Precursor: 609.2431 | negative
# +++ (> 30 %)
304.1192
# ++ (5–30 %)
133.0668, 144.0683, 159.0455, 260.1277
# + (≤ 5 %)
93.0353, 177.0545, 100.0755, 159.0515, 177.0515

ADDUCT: [2M-H]-
FORMULA: C16H19NO5
FRAGMENTS: 304.1192 C16H18NO5-, 260.1277 C15H18NO3-, 159.0455 C10H7O2-, 144.0683 C6H10NO3-, 133.0668 C9H9O-
SMILES: O=C(O)CC1CN(C(=O)C2COc3ccccc3C2)CCO1
INSTRUMENT: Bruker timsTOF Pro 2
COLLISION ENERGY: 20/40/60 eV combined
CCS: 226.9
